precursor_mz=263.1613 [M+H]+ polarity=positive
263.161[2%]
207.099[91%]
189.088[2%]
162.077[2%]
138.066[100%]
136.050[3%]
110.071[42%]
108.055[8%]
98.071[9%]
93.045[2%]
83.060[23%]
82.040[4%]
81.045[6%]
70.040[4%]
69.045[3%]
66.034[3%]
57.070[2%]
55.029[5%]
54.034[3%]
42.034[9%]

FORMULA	C12H18N6O
FRAGMENTS	207.099 C8H11N6O+; 138.066 C6H8N3O+; 110.071 C5H8N3+
SMILES	Cc1cc(NC(=O)Cn2cncn2)n(C(C)(C)C)n1
INSTRUMENT	Orbitrap ID-X, MSn scans merged into one pseudo-MS2
COLLISION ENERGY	merged NCE 15/20/40/60
